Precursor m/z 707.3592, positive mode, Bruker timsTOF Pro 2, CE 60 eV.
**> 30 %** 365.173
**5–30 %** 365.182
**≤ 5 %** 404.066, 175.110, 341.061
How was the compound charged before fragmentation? [2M+Na]+. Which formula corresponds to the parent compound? C19H23FN4O. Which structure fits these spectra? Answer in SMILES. CC(C)(C(=O)NC1CCCN(c2ncccn2)C1)c1ccccc1F.
